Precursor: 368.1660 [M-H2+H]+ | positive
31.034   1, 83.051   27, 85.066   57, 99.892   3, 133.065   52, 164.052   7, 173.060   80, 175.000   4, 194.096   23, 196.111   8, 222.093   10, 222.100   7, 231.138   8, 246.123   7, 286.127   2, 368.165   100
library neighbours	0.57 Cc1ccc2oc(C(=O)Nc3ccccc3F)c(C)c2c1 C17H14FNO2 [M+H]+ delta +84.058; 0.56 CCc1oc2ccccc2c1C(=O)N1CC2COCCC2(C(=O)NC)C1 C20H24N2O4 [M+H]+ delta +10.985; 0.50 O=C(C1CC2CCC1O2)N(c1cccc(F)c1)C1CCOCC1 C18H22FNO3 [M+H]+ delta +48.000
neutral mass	369.1740
candidate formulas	C15H24FN7OS (-0.9 ppm), C22H24FNO3 (+1.0 ppm), C17H27F4NOS (-1.6 ppm), C16H30Cl2FN3O (-1.7 ppm), C19H25F2NO4 (-2.1 ppm); 59 CHNOPSFCl formulas within 10 ppm
formula	C22H24FNO3
fragments	222.093 C12H13FNO2+; 196.111 C14H14N+; 173.060 C11H9O2+; 164.052 C9H7FNO+; 85.066 C5H9O+; 83.051 C5H7O+
rdbe	11
groups	amide, benzene ring, aryl fluoride
smiles	O=C(CC1OCCc2ccccc21)N(c1cccc(F)c1)C1CCOCC1
name	2-(3,4-dihydro-1H-2-benzopyran-1-yl)-N-(3-fluorophenyl)-N-(oxan-4-yl)acetamide
instrument	Bruker timsTOF Pro 2
collision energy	20 eV
ccs	189.6
